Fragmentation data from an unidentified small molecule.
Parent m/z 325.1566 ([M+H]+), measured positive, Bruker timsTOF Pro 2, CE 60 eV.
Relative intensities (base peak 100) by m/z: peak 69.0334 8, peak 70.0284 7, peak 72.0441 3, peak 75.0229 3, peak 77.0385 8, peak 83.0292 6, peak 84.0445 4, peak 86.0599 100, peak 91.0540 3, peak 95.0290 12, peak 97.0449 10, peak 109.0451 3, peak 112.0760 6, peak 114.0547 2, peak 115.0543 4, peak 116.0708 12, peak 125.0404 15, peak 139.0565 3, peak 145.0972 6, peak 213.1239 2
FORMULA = C16H21FN2O4
SMILES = CNC(=O)C1CN(C(=O)CCCOc2ccccc2F)CCO1
